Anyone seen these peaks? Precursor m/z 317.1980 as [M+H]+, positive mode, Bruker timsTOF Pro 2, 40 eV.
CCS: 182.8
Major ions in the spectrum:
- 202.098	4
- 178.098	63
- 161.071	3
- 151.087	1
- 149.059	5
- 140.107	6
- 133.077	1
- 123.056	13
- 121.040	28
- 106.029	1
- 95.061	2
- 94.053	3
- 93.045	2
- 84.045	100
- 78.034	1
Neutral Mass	316.1899
Precursor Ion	C17H25N4O2+
Fragments	178.098 C9H12N3O+; 121.040 C6H5N2O+; 84.045 C4H6NO+
Formula	C17H24N4O2
Rdbe	8
Groups	amide; lactam; pyridine
Smiles	C(C)(C)(C)N1CC(Nc2ccc(C(=O)NCC=C)cn2)CC1=O
Name	6-[(1-tert-butyl-5-oxopyrrolidin-3-yl)amino]-N-(prop-2-en-1-yl)pyridine-3-carboxamide
